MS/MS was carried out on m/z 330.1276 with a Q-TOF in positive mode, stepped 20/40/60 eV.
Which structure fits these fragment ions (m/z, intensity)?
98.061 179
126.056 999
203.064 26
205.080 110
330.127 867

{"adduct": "[M+H]+", "formula": "C17H19N3O2S", "name": "1-(2-{[1-(3,5-dimethylphenyl)-1H-imidazol-2-yl]sulfanyl}ethyl)pyrrolidine-2,5-dione", "smiles": "Cc1cc(C)cc(-n2ccnc2SCCN2C(=O)CCC2=O)c1"}
